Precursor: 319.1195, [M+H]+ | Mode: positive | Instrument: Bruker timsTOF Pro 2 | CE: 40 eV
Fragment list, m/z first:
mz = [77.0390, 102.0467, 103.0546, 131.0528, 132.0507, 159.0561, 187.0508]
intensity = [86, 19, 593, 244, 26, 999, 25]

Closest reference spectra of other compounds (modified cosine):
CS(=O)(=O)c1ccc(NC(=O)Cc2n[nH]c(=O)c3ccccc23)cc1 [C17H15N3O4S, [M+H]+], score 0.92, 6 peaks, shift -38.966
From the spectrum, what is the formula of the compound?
C18H14N4O2
Fragmentation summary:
159.0561 C9H7N2O+; 77.0390 C6H5+
Substructure-indicative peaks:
77.0390 = phenyl
Elucidated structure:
Cc1ccc(C#N)cc1NC(=O)Cc1n[nH]c(=O)c2ccccc12
